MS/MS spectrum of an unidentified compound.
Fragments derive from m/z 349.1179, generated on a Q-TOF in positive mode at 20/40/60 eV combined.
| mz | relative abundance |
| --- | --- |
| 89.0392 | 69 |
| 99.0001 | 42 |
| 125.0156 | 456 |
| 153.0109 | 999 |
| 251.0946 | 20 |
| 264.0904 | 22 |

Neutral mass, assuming [M+H]+: 349.1179 - 1.0073 = 348.1106 Da.
98 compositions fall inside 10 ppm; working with C15H17ClN6O2 (+1.4 ppm; RDBE 10).
Reading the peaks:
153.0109 C8H6ClO+, loss of C7H12N6O
125.0156 C7H6Cl+, loss of C8H12N6O2; chlorobenzyl
89.0392 C7H5+, loss of C8H13ClN6O2
Substructures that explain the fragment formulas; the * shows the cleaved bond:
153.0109 *C(=O)c1ccc(Cl)cc1C
125.0156 *c1ccc(Cl)cc1C
89.0392 *c1ccc(*)c(C)c1
In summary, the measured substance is Cc1cc(Cl)ccc1C(=O)N1CCN(C(=O)Cn2cnnn2)CC1, of composition C15H17ClN6O2.
